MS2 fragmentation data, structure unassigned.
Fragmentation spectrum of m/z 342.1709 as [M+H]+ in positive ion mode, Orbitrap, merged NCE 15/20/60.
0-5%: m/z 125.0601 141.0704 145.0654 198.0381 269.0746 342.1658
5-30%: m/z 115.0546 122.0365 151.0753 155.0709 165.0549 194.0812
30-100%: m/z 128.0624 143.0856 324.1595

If [M+H]+ is correct, the neutral compound is 342.1709 - 1.0073 = 341.1636 Da.
Mass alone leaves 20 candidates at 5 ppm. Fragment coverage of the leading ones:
C13H23N7O2S +0.7 ppm, 99%
C20H23NO4 +2.7 ppm, 99%
C18H25F2NOS +3.3 ppm, 91%
Result: C20H23NO4 (+2.7 ppm, RDBE 10). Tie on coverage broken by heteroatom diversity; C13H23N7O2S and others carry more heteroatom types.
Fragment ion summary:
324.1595 C20H22NO3+, loss of water (H2O)
194.0812 C10H12NO3+, loss of C10H12O
165.0549 C9H9O3+, loss of C11H15NO
143.0856 C11H11+, loss of C9H13NO4
128.0624 C10H8+, loss of C10H16NO4
122.0365 C7H6O2+, loss of C13H18NO2
115.0546 C9H7+, loss of C11H17NO4
Portions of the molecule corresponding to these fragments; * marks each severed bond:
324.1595 *C1(CNC(=O)c2cc(OC)cc(OC)c2)CCc2ccccc2C1
194.0812 *CNC(=O)c1cc(OC)cc(OC)c1
165.0549 *C(=O)c1cc(OC)cc(OC)c1
143.0856 *CC1(*)CCc2ccccc2C1
Match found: C20H23NO4 / COc1cc(OC)cc(C(=O)NCC2(O)CCc3ccccc3C2)c1
Caveat: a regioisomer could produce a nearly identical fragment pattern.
